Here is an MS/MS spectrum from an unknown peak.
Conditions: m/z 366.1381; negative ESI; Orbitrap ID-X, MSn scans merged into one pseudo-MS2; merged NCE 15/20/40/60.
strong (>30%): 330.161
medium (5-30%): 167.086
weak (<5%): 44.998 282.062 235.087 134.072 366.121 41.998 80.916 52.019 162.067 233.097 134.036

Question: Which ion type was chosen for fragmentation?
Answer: [M+Cl]-
Question: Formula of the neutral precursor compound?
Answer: C21H21N3O
Question: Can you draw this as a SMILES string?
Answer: C(=O)(Nc1c2c(nn1C)CCC2)c1ccc(Cc2ccccc2)cc1
